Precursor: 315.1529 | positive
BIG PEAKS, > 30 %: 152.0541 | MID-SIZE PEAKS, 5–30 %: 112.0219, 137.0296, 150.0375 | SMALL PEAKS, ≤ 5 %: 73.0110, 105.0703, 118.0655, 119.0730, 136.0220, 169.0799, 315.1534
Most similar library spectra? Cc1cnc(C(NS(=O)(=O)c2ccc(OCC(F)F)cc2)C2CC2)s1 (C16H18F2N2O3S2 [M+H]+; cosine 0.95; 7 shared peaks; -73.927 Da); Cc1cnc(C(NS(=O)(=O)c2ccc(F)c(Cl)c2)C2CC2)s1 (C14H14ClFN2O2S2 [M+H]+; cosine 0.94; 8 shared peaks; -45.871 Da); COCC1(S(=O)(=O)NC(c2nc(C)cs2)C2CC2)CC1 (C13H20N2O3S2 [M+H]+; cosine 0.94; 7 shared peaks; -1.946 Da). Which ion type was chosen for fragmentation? [M+H]+. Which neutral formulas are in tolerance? C18H22N2OS (+1.1 ppm), C16H24FO3P (+2.9 ppm), C20H23ClO (+6.0 ppm); 40 CHNOPSFCl formulas within 10 ppm. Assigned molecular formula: C18H22N2OS. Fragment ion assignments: 152.0541 C8H10NS+, 150.0375 C8H8NS+, 137.0296 C7H7NS+, 112.0219 C5H6NS+, 105.0703 C8H9+. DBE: 9. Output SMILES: Cc1cnc(C(NC(=O)CC(C)c2ccccc2)C2CC2)s1. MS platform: Bruker timsTOF Pro 2. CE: stepped 20/40/60 eV. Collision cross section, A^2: 172.0.
